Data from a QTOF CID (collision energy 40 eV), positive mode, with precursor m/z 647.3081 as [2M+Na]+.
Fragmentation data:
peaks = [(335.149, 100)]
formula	C17H20N4O2
precursor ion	C34H40N8NaO4+
fragments	335.149 C17H20N4NaO2+
